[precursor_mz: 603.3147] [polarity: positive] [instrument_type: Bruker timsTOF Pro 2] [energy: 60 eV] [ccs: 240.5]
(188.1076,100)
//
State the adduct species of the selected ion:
[2M+H]+
What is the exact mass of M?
301.1539
Deduce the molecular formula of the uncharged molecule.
C15H19N5O2
Proposed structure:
O=C(NCc1n[nH]c(=O)[nH]1)c1ccc(N2CCCCC2)cc1
